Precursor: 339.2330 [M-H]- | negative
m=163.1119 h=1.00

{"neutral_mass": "340.2402", "candidate_formulas": "C23H32O2 (+0.1 ppm), C14H34FN4O2P (-0.2 ppm), C16H29FN6O (+4.7 ppm); 10 CHNOPSFCl formulas within 5 ppm", "formula": "C23H32O2", "rdbe": "8", "class": "Benzenoids / Benzene and substituted derivatives", "name": "Antioxidant 2246", "smiles": "Cc1cc(Cc2cc(C)cc(C(C)(C)C)c2O)c(O)c(C(C)(C)C)c1", "main_genus": "Streptomyces", "instrument": "Orbitrap ID-X", "collision_energy": "60% (normalized)"}
